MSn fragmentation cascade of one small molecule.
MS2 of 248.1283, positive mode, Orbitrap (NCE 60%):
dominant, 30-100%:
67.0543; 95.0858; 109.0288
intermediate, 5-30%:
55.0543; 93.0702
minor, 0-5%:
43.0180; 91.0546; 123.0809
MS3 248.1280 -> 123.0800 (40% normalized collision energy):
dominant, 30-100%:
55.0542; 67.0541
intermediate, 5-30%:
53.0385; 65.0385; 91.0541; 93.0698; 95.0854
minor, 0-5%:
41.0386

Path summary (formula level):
C14H18NO3+ -(C6H7NO2)-> C8H11O+
Selected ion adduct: [M+H-H2O]+
Which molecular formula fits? C14H19NO4
Putative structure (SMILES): Cc1occc1C(=O)NC1CCCCCC1C(=O)O
